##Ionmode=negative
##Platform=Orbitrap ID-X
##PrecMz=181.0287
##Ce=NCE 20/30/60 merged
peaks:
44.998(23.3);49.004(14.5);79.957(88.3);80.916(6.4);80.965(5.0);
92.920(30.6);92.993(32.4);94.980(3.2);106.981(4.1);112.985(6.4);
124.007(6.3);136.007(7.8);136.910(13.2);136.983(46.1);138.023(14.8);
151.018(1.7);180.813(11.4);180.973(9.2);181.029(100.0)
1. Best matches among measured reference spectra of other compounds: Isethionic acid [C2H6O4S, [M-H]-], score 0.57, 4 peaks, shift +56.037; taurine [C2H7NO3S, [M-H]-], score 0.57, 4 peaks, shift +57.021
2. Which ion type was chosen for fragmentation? [M-H]-
3. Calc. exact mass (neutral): 182.0361
4. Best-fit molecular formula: C4H10N2O4S
5. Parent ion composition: C4H9N2O4S-
6. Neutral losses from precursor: CHNO (isocyanic acid) to 138.023, CH3NO (formamide (or NH3 + CO)) to 136.007
7. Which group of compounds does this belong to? Organic sulfonic acids and derivatives / Organosulfonic acids and derivatives
8. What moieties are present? amide, secondary amine, sulfonic acid
9. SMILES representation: NC(=O)CNCCS(=O)(=O)O
